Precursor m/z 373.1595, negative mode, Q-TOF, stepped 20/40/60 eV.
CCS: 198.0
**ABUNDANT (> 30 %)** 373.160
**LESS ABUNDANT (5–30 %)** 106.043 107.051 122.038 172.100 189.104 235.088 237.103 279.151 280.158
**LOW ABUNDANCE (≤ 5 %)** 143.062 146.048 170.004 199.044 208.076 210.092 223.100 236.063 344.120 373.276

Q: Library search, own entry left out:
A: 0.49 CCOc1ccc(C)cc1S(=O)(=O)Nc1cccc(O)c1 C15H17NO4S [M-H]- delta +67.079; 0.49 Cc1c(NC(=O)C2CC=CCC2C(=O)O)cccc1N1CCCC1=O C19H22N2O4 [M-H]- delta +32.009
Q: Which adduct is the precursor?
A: [M-H]-
Q: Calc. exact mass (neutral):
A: 374.1664
Q: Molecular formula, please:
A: C20H26N2O3S
Q: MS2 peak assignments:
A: 107.051 C7H7O-; 106.043 C7H6O-
Q: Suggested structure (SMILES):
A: CCCN1Cc2cccc(NS(=O)(=O)c3ccc(OCC)c(C)c3)c2C1
